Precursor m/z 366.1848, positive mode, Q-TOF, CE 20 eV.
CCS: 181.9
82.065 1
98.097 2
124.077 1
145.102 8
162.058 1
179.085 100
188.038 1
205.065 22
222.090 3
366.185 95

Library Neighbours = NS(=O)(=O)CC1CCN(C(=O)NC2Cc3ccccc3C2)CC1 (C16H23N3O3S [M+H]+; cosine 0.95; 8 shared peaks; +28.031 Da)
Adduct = [M+H]+
Formula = C18H27N3O3S
Name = 4-(sulfamoylmethyl)-N-[(1,2,3,4-tetrahydronaphthalen-1-yl)methyl]piperidine-1-carboxamide
Smiles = NS(=O)(=O)CC1CCN(C(=O)NCC2CCCc3ccccc32)CC1
